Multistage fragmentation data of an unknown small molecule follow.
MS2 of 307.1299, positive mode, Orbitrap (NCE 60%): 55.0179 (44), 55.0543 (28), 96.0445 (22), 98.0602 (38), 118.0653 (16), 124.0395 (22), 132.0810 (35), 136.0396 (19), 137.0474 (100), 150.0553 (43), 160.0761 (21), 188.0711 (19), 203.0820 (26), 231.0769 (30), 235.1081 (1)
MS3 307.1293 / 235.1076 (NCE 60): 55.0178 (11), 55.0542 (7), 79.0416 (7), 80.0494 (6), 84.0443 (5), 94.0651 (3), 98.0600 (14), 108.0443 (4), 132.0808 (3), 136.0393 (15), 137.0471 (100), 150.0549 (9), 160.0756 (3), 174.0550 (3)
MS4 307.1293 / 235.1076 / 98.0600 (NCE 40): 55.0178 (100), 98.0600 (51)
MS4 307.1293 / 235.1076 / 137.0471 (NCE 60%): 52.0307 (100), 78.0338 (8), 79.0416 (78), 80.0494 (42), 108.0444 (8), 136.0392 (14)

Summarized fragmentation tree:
C15H19N2O5+, minus C3H4O2 gives C12H15N2O3+, minus C7H7NO2 gives C5H8NO+
C15H19N2O5+, minus C3H4O2 gives C12H15N2O3+, minus C5H8NO gives C7H7NO2+
Question: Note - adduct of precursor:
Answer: [M+H]+
Question: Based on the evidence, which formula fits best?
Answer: C15H18N2O5
Question: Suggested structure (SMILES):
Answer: CCOC(=O)NCC1CC(=O)N(c2ccc3c(c2)OCO3)C1
